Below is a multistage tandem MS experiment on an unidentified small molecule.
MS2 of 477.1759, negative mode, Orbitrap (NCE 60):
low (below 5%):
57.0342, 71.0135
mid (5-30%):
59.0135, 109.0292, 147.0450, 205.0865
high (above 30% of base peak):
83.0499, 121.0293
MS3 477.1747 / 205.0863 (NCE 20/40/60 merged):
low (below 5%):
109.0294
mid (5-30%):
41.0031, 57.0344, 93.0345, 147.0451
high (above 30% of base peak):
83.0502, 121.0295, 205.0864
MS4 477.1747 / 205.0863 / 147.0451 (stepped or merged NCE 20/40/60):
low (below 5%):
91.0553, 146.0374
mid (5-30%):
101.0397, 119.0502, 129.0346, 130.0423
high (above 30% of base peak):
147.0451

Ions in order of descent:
C24H29O10-, minus C12H16O7 gives C12H13O3-, minus C3H6O gives C9H7O2-
So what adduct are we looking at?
[M-H]-
What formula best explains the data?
C24H30O10
Structural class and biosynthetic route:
Shikimates and Phenylpropanoids / Diarylheptanoids
Annotated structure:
O=C(CCc1ccc(O)c(O)c1)CC(CCc1ccc(O)c(O)c1)OC1OCC(O)C(O)C1O
Common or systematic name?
Oregonin
Which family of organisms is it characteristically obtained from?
Betulaceae
